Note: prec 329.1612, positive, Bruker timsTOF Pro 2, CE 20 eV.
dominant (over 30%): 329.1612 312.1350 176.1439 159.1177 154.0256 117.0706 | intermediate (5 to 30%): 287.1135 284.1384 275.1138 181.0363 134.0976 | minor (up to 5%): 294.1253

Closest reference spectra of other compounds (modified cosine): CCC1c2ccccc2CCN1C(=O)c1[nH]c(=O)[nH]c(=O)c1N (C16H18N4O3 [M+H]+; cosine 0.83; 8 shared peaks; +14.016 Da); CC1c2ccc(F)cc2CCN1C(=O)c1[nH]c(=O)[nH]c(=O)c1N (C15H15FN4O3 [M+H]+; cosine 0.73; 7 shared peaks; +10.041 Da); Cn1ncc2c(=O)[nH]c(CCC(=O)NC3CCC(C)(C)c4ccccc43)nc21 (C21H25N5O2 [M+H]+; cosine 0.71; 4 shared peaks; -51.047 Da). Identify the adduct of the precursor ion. [M+H]+. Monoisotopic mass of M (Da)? 328.1535. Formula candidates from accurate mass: C17H20N4O3 (+1.2 ppm), C14H27ClF2N2S (-3.7 ppm), C10H25FN6OS2 (+7.3 ppm), C9H21FN6O6 (+9.9 ppm); 46 CHNOPSFCl formulas within 10 ppm. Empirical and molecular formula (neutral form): C17H20N4O3. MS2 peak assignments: 176.1439 C12H18N+, 159.1177 C12H15+, 117.0706 C9H9+. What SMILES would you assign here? CCCC1c2ccccc2CCN1C(=O)c1[nH]c(=O)[nH]c(=O)c1N.
